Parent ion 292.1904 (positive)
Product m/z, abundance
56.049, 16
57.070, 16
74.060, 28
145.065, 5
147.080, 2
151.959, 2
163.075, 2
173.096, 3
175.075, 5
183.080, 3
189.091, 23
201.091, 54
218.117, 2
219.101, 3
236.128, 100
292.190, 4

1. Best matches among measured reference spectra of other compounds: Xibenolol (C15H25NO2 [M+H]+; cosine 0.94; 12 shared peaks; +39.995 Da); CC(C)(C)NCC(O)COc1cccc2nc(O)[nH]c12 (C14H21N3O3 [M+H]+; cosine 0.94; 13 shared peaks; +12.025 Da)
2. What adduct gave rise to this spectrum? [M+H]+
3. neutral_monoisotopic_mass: 291.1834
4. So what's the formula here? C17H25NO3
5. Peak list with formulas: 236.128 C13H18NO3+, 201.091 C13H13O2+, 189.091 C12H13O2+, 175.075 C11H11O2+, 145.065 C10H9O+, 74.060 C3H8NO+, 57.070 C4H9+, 56.049 C3H6N+
6. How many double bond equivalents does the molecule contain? 6
7. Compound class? Benzenoids > Tetralins
8. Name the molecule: Levobunolol
9. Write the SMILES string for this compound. CC(C)(C)NCC(O)COc1cccc2c1CCCC2=O
10. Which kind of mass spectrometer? Orbitrap ID-X
11. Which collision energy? NCE 30%
